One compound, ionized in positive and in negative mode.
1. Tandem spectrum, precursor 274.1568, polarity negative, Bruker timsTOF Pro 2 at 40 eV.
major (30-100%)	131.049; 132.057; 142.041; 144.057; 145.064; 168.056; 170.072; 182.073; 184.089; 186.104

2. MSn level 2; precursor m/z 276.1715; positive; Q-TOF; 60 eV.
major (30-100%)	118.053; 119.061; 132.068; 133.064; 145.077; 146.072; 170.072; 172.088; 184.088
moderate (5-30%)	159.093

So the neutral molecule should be 275.1641 from 274.1568 as [M-H]-, 275.1642 from 276.1715 as [M+H]+.
Based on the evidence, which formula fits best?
C15H21N3O2
For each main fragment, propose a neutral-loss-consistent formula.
from the [M-H]- precursor, 186.104 C11H12N3-; 184.089 C11H10N3-; 168.056 C10H6N3-; 144.057 C8H6N3-; 132.057 C7H6N3-
Inferred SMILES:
COCC1CN(c2nc3ccccc3[nH]2)CC(C)(C)O1
Annotated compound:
2-[6-(methoxymethyl)-2,2-dimethylmorpholin-4-yl]-1H-1,3-benzodiazole
